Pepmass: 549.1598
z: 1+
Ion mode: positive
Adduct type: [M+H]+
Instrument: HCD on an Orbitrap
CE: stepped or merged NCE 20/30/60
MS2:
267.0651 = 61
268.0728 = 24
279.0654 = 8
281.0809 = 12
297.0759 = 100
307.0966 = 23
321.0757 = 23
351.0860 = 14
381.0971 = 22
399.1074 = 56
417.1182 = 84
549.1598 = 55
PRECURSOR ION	C26H29O13+
FRAGMENTS	417.1182 C21H21O9+, 399.1074 C21H19O8+, 297.0759 C17H13O5+, 268.0728 C16H12O4+, 267.0651 C16H11O4+
FORMULA	C26H28O13
SMILES	O=c1c(-c2ccc(O)cc2)coc2c(C3OC(COC4OCC(O)C(O)C4O)C(O)C(O)C3O)c(O)ccc12
NAME	Puerarin 6''-O-xyloside
MAIN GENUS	Pueraria
